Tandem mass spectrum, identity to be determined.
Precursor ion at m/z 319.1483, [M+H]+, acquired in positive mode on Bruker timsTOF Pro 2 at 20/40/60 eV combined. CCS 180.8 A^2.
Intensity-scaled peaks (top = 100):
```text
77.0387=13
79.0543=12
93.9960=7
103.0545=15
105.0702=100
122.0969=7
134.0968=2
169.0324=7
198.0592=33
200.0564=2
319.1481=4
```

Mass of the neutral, [M+H]+ basis: 319.1483 - 1.0073 = 318.1410 Da
formula_candidates=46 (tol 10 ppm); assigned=C17H22N2O2S; error=+2.6 ppm; rdbe=8
Given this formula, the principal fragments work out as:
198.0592 C9H12NO2S+, loss of C8H11N
105.0702 C8H9+, loss of C9H14N2O2S
103.0545 C8H7+, loss of C9H16N2O2S
79.0543 C6H7+, loss of C11H16N2O2S
77.0387 C6H5+, loss of C11H18N2O2S; phenyl
Proposed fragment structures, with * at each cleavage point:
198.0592 *C(C)c1cccc(S(=O)(=O)NC)c1
105.0702 *Cc1cccc(C)c1
103.0545 *Cc1cccc(C)c1
ID: CNS(=O)(=O)c1cccc(C(C)NCc2cccc(C)c2)c1  FORMULA: C17H22N2O2S
